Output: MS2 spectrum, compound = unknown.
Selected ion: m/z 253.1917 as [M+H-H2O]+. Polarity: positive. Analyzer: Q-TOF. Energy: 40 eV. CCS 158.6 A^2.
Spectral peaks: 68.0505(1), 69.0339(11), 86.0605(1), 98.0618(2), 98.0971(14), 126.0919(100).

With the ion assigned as [M+H-H2O]+, the free molecule has mass 253.1917 + 17.0033 = 270.1950.
Exam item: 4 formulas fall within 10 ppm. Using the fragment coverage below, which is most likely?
C14H26N2O3 +2.4 ppm, 100%
C7H23FN8O2 +8.1 ppm, 12%
On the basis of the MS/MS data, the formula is C14H26N2O3 (+2.4 ppm; 3 rings and double bonds).
What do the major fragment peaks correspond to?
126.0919 C7H12NO+, loss of C7H13NO
98.0971 C6H12N+, loss of C8H13NO2
69.0339 C4H5O+, loss of C10H20N2O
Result: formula C14H26N2O3, SMILES CCC(C(=O)NC(CO)CC(C)C)N1CCCC1=O
